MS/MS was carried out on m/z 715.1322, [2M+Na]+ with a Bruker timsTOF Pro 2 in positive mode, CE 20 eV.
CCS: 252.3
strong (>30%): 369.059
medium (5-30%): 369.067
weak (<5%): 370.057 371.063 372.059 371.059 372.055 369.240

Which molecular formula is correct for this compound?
C13H13F3N4O2S
Which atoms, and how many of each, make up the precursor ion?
C26H26F6N8NaO4S2+
Calculate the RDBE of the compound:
8
